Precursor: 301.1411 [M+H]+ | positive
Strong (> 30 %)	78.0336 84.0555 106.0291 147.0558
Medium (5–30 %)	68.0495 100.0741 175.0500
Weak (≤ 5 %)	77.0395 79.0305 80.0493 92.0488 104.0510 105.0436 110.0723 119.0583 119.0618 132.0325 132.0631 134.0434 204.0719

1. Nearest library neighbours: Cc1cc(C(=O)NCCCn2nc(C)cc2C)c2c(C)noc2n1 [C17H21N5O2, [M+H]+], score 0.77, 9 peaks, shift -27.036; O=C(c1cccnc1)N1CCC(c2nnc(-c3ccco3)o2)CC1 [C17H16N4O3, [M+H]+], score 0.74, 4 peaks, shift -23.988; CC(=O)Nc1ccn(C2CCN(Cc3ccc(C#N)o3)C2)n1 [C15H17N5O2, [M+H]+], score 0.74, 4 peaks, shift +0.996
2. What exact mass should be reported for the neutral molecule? 300.1335
3. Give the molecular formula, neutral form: C14H16N6O2
4. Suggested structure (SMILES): Cc1cc(C(=O)NCCCn2cncn2)c2c(C)noc2n1
5. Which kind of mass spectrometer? Bruker timsTOF Pro 2
6. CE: 60 eV
7. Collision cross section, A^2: 177.6
